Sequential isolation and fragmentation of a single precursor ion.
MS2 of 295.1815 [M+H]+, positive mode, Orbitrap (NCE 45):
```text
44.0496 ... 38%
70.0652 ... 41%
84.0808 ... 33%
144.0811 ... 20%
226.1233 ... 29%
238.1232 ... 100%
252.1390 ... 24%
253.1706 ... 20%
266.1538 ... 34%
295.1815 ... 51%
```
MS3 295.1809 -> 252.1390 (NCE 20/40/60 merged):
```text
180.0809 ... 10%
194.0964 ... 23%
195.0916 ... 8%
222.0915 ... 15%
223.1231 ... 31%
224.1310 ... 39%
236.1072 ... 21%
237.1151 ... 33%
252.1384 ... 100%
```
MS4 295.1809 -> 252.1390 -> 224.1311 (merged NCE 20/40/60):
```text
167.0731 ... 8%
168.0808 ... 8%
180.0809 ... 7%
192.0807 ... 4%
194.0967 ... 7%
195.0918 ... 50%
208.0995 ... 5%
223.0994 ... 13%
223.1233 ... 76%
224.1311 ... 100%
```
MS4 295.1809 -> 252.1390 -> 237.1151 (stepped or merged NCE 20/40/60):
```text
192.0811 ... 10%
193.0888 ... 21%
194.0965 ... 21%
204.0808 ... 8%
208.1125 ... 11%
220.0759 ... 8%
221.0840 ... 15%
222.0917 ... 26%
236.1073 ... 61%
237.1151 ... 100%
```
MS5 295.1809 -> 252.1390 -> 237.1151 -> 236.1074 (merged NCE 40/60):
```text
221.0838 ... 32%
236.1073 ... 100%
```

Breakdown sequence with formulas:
C19H23N2O+ -(C2H5N)-> C17H18NO+ -(CH3)-> C16H15NO+ -(H)-> C16H14NO+
Question: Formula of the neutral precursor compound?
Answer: C19H22N2O
Question: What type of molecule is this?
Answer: Alkaloids and derivatives / Eburnan-type alkaloids
Question: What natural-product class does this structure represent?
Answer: Alkaloids; Tryptophan alkaloids; Aspidosperma type
Question: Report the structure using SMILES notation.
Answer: C1CCC2(CC)CC(=O)n3c4c(c5ccccc53)CCN1C42
Question: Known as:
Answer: eburnamonine
Question: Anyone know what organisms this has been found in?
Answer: Kopsia griffithii, Kopsia pauciflora, Kopsia larutensis, among others
